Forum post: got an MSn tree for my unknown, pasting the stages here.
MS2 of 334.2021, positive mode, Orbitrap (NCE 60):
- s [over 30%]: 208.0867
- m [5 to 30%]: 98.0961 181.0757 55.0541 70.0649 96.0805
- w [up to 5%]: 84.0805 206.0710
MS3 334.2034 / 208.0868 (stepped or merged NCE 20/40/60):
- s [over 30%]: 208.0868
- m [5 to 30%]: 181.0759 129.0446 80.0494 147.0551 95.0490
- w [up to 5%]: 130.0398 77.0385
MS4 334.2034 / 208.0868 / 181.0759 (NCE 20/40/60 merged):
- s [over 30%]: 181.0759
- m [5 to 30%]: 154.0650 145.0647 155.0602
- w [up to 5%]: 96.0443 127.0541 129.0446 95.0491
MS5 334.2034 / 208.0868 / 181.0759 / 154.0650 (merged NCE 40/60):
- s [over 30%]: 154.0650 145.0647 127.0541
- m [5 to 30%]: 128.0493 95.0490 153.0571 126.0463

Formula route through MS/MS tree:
C20H24N5+, minus C7H14N2 gives C13H10N3+, minus CHN gives C12H9N2+, minus CHN gives C11H8N+
ADDUCT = [M+H]+
FORMULA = C20H23N5
SMILES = CN1CCC(CN(C)c2nc(-c3cccnc3)nc3ccccc23)C1
